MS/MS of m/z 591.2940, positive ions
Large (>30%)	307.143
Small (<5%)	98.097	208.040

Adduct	[2M+Na]+
Formula	C17H20N2O2
Name	2-methylquinolin-8-yl azepane-1-carboxylate
Smiles	C1CCCCCN1C(=O)Oc1cccc2ccc(C)nc12
Instrument	Bruker timsTOF Pro 2
Collision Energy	stepped 20/40/60 eV
Ccs	230.0
